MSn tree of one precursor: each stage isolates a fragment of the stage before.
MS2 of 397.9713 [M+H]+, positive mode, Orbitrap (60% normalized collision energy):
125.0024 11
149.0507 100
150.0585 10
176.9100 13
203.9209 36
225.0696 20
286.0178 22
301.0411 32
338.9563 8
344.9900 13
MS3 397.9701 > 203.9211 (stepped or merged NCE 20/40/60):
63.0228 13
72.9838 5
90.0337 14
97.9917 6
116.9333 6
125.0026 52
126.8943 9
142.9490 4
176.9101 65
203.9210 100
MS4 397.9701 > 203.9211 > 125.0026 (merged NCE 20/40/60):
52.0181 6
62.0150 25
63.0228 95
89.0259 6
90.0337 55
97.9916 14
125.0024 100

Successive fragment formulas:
C15H11BrClFN3O2+ -(C9H7FN2O2)-> C6H4BrClN+ -(Br)-> C6H4ClN+
What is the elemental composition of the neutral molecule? C15H10BrClFN3O2
Enter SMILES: Cn1cnc2c(F)c(Nc3ccc(Br)cc3Cl)c(C(=O)O)cc21
